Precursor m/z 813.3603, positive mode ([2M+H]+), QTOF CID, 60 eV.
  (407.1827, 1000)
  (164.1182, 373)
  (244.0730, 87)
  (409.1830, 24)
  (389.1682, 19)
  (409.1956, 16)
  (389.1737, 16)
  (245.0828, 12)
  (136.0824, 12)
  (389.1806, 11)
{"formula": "C21H22N6O3", "smiles": "Cc1noc2nc(-c3ccco3)cc(C(=O)NCCc3nnc4n3CCCCC4)c12"}
